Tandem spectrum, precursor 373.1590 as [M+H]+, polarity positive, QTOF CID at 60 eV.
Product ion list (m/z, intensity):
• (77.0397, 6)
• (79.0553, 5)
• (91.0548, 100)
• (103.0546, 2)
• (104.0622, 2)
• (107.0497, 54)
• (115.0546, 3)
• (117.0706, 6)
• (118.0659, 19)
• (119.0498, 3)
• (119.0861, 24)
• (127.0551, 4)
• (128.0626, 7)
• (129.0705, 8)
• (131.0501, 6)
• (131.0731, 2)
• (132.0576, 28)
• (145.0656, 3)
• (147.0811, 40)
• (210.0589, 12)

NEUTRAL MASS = 372.1508
PRECURSOR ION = C20H25N2O3S+
DIAGNOSTIC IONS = 91.0548 = benzyl/tropylium; 77.0397 = phenyl
FORMULA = C20H24N2O3S
RDBE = 10
GROUPS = secondary amine; aniline nitrogen; sulfonamide; benzene ring
SMILES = O=S1(=O)CCCN1c1cccc(CNC2CCCOc3ccccc32)c1
NAME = 2-(3-{[(2,3,4,5-tetrahydro-1-benzoxepin-5-yl)amino]methyl}phenyl)-1lambda6,2-thiazolidine-1,1-dione
